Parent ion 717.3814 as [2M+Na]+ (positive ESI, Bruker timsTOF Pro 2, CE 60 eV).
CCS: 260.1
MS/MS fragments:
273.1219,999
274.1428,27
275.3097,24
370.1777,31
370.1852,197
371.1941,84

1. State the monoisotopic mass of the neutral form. 347.1957
2. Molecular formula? C17H25N5O3
3. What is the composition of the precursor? C34H50N10NaO6+
4. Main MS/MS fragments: 370.1852 C17H25N5NaO3+, 273.1219 C13H18N2NaO3+
5. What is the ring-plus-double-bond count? 8
6. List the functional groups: amide, alcohol, tertiary amine, piperidine, furan
7. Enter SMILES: CN(Cc1ccco1)C(=O)CN1CCCC(O)(Cc2nncn2C)C1
